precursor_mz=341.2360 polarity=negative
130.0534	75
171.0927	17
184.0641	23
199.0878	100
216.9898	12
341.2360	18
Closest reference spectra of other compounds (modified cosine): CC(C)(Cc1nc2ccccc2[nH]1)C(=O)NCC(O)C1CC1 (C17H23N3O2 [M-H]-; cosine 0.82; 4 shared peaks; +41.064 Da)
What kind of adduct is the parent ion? [M-H]-
Identify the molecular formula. C20H30N4O
Annotate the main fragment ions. 199.0878 C12H11N2O-; 184.0641 C11H8N2O-; 130.0534 C8H6N2-
Resolved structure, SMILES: CN(C)CC1CCN(C(=O)C(C)(C)Cc2nc3ccccc3[nH]2)CC1
Which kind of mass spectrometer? Orbitrap ID-X
CE: NCE 45%
